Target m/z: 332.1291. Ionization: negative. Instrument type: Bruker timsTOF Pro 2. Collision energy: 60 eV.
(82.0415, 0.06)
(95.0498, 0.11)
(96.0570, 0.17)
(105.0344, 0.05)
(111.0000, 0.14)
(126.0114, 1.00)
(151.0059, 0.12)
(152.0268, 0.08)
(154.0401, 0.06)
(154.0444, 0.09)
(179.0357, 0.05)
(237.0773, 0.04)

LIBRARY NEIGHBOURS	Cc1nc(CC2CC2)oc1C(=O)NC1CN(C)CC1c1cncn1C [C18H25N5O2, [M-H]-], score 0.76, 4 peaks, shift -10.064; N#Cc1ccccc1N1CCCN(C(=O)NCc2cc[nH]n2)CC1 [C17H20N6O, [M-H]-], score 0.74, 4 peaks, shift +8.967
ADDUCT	[M-H]-
FORMULA	C16H20ClN5O
SMILES	Cc1nc2n(n1)CC(NC(=O)c1cc(Cl)ccc1NCC)CC2
